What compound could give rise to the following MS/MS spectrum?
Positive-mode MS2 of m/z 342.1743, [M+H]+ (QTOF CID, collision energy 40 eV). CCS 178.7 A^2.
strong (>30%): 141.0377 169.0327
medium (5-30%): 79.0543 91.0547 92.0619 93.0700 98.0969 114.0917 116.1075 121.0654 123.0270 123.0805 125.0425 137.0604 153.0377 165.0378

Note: [M+H]+ assumed; M = 342.1743 - 1.0073 = 341.1670 Da.
39 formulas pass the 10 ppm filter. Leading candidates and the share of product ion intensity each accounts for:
C16H25FN3O2P +0.5 ppm, 61%
C15H21F2N5O2 +2.0 ppm, 61%
C17H27NO4S +2.8 ppm, 100%
C15H24FN5OS -4.5 ppm, 70%
C17H28ClN3S -6.5 ppm, 61%
Note: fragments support C17H27NO4S best. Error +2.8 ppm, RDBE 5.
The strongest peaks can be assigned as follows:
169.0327 C8H9O2S+, loss of C9H19NO2
153.0377 C8H9OS+, loss of C9H19NO3
141.0377 C7H9OS+, loss of C10H19NO3
125.0425 C7H9S+, loss of C10H19NO4
98.0969 C6H12N+, loss of C11H16O4S
Fragment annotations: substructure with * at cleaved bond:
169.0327 *c1cc(C)c(C)cc1S(*)(=O)=O
The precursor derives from 4-(4,5-dimethyl-2-propoxybenzenesulfonyl)-2,6-dimethylmorpholine (C17H27NO4S), SMILES CCCOc1cc(C)c(C)cc1S(=O)(=O)N1CC(C)OC(C)C1.
